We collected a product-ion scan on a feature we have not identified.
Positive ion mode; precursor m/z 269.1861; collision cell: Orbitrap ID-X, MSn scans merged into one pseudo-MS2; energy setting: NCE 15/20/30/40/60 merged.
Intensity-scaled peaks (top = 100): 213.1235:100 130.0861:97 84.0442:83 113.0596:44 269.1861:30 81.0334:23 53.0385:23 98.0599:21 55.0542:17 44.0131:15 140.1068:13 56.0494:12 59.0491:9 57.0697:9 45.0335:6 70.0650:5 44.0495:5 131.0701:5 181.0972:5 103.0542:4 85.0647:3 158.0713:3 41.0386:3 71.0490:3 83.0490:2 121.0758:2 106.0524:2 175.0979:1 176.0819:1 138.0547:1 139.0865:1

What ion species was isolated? [M+H]+. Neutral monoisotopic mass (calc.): 268.1787. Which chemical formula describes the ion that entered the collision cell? C14H25N2O3+. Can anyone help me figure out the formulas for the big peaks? 213.1235 C10H17N2O3+; 130.0861 C6H12NO2+; 113.0596 C6H9O2+; 84.0442 C4H6NO+; 81.0334 C5H5O+. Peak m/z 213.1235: C10H17N2O3+. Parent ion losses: C4H8 (butene) to 213.1235. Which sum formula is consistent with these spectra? C14H24N2O3. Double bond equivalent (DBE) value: 4. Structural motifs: amide; lactam; methoxy. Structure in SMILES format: O(C)CC1(C(=O)NC2CC(=O)N(C(C)(C)C)C2)CC1.
